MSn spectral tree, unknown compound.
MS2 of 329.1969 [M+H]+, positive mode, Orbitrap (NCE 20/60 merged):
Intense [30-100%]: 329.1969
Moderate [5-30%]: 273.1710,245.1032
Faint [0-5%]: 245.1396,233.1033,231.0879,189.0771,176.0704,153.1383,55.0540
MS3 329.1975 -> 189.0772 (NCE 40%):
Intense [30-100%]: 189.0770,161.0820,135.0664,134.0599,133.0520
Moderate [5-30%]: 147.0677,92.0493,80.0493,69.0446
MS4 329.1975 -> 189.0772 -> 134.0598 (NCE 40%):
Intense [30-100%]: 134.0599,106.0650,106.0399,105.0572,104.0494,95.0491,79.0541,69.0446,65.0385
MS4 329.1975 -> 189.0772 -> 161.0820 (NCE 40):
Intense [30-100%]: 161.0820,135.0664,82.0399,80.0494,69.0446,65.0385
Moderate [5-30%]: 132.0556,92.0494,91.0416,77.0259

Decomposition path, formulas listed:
C18H25N4O2+ -(C9H16O)-> C9H9N4O+ -(CHN3)-> C8H8NO+
C18H25N4O2+ -(C9H16O)-> C9H9N4O+ -(CO)-> C8H9N4+
Based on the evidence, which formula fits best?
C18H24N4O2
Any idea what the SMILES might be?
CC1CCN(c2nnc(-c3ccc4c(c3)OCCO4)n2C)CC1C
